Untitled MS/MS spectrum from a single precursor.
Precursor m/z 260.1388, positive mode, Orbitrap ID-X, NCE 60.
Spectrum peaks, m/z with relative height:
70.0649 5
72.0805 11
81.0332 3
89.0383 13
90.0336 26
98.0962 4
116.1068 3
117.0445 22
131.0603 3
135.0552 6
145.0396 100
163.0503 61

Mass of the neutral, [M+H]+ basis: 260.1388 - 1.0073 = 259.1315 Da
7 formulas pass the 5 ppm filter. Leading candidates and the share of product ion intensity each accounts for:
C14H17N3O2 -2.1 ppm, 100%
C9H17F4N3O +2.9 ppm, 9%
C6H19ClFN7O -3.2 ppm, 44%
C7H14FN9O +3.8 ppm, 68%
C7H17N9S -4.8 ppm, 23%
C14H17N3O2 (-2.1 ppm, RDBE 8) gives the best fit to the product ions.
Fragment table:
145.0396 C8H5N2O+, loss of C6H13NO
117.0445 C7H5N2+, loss of C7H13NO2
98.0962 C6H12N+, loss of C8H6N2O2
72.0805 C4H10N+, loss of C10H8N2O2
70.0649 C4H8N+, loss of C10H10N2O2
The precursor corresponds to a C14H17N3O2 species with structure CC1CN(C(=O)c2n[nH]c3ccccc23)CCCO1.
